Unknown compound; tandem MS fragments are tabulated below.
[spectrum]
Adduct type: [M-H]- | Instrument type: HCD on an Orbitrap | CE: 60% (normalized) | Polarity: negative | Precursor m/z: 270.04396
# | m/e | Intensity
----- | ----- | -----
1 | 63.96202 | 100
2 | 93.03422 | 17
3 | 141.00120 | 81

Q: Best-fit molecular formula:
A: C11H13NO5S
Q: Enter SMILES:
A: O=C(O)C1CC(O)CN1S(=O)(=O)c1ccccc1
